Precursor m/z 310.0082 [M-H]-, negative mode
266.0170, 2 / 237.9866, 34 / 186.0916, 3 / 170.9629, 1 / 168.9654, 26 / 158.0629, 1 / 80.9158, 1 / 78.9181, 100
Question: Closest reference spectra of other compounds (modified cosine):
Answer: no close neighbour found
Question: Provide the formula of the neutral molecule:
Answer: C13H14BrNO3
Question: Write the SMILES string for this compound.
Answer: Cc1cc(Br)ccc1C(=O)NC1(C(=O)O)CCC1
Question: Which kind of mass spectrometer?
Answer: Bruker timsTOF Pro 2
Question: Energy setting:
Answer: 40 eV
Question: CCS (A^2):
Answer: 235.4
